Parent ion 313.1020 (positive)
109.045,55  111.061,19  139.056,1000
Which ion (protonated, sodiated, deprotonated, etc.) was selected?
[M+H]+
Which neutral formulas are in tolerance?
C14H17FN2O3S (+1.1 ppm), C11H22Cl2N4S (+1.6 ppm), C11H18F2N2O4S (-2.6 ppm), C13H16N2O7 (-3.3 ppm), C14H12N6O3 (-7.6 ppm); 57 CHNOPSFCl formulas within 10 ppm
Empirical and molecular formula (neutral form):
C14H17FN2O3S
Note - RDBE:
7
SMILES:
COc1ccc(F)cc1CSCC(=O)NC(=O)NC1CC1
Instrument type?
Bruker timsTOF Pro 2
Collision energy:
20 eV
Collision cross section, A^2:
160.2
